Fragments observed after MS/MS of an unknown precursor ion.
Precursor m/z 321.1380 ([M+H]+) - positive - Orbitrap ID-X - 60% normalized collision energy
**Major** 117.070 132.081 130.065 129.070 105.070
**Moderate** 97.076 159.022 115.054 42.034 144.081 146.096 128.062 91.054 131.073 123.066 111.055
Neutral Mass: 320.1307
Precursor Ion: C15H21N4O2S+
Fragments: 132.081 C9H10N+; 130.065 C9H8N+; 129.070 C10H9+; 117.070 C9H9+; 105.070 C8H9+
Formula: C15H20N4O2S
Rdbe: 8
Groups: secondary amine; sulfonamide; benzene ring; pyrazole
Smiles: Cc1nn(C)cc1S(=O)(=O)NCC1Cc2ccccc2CN1
